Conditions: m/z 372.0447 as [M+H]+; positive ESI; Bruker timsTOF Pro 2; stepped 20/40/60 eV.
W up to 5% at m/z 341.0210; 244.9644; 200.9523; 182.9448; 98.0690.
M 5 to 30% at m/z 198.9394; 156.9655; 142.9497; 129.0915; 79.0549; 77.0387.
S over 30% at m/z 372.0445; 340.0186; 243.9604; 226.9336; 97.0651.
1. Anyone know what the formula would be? C15H18BrNO5
2. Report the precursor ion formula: C15H19BrNO5+
3. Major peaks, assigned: 243.9604 C8H7BrNO3+; 226.9336 C8H4BrO3+; 97.0651 C6H9O+
4. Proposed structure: COCC1(NC(=O)c2cc(Br)cc(C(=O)O)c2)CCOCC1
